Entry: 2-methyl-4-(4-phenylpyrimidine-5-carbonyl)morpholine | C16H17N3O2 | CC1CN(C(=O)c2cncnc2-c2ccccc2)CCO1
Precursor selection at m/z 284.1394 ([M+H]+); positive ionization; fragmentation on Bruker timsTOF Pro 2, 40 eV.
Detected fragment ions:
M/Z Int. Ion
95.013 18 C5H3O2+
100.076 10 C5H10NO+
104.049 15
109.029 17 C6H5O2+
115.054 27
128.050 17
130.065 59
142.065 9
157.076 10 C10H9N2+
158.061 100
183.055 20 C11H7N2O+
185.071 52 C11H9N2O+
